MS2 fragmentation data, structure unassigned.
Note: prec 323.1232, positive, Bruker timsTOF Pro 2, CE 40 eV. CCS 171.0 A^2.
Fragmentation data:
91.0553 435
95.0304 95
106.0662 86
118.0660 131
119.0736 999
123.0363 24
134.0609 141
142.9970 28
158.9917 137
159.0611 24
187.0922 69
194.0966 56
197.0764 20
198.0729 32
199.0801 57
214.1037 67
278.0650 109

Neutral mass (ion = [M+H]+): 323.1232 - 1.0073 = 322.1159 Da.
formula_candidates=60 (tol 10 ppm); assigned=C16H19FN2O2S; error=+2.5 ppm; rdbe=8
Product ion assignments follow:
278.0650 C14H13FNO2S+, loss of dimethylamine or ethylamine (C2H7N)
158.9917 C6H4FO2S+, loss of C10H16N2
95.0304 C6H4F+, loss of C10H16N2O2S
Rough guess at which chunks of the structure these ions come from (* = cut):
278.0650 *Cc1ccc(C)c(NS(=O)(=O)c2ccccc2F)c1
158.9917 *S(=O)(=O)c1ccccc1F
95.0304 *c1ccccc1F
We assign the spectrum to N-{5-[(dimethylamino)methyl]-2-methylphenyl}-2-fluorobenzene-1-sulfonamide, formula C16H19FN2O2S, SMILES Cc1ccc(CN(C)C)cc1NS(=O)(=O)c1ccccc1F.
